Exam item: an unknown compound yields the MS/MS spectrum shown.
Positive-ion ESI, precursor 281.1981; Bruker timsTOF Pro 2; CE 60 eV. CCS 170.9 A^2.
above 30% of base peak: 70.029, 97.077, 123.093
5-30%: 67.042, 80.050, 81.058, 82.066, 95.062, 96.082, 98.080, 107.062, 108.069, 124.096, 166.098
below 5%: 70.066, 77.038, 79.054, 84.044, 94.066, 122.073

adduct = [M+H]+
formula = C14H24N4O2
smiles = Cc1c(C(C)NC(=O)N2CCCOC(C)C2)cnn1C
name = N-[1-(1,5-dimethyl-1H-pyrazol-4-yl)ethyl]-2-methyl-1,4-oxazepane-4-carboxamide
